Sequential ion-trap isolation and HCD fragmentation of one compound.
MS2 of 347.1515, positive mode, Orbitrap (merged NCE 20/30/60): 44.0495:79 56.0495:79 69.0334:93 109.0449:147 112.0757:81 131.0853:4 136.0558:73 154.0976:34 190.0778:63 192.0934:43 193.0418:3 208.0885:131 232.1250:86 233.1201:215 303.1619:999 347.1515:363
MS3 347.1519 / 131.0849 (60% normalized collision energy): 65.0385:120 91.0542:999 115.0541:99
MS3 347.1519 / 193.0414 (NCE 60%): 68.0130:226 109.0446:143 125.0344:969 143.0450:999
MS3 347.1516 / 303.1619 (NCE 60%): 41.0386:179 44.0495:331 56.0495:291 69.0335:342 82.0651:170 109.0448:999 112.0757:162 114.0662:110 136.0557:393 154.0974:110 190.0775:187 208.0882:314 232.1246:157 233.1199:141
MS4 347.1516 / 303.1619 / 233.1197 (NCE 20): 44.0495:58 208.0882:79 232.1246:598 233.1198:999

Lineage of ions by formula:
C17H20FN4O3+, minus CO2 gives C16H20FN4O+, minus C4H6O gives C12H14FN4+
Selected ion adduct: [M+H]+
Which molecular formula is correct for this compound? C17H19FN4O3
Any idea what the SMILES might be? CC(C)(C(=O)O)C(=O)N1CCn2c(Cc3ccccc3F)nnc2C1
